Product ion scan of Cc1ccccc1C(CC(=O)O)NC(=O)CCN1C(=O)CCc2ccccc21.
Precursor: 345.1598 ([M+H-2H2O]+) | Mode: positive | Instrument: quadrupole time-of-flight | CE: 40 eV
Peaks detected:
* 275.1191(6%) C18H15N2O+
* 209.0926(2%)
* 179.0815(3%)
* 139.0506(100%) C6H7N2O2+
* 121.0399(19%) C6H5N2O+
* 71.0497(2%)
Ion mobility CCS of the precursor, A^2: 190.1
